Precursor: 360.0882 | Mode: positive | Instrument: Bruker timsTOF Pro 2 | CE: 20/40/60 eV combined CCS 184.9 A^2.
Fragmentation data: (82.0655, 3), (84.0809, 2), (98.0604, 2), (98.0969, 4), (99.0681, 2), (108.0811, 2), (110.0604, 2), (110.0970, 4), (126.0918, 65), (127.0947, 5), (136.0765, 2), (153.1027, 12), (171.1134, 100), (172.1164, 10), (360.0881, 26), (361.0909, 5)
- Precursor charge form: [M+H]+
- Provide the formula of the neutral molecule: C15H19Cl2N3O3
- Please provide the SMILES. CC(C(=O)Nc1cc(Cl)ccc1Cl)N1CCCC(O)(C(N)=O)C1
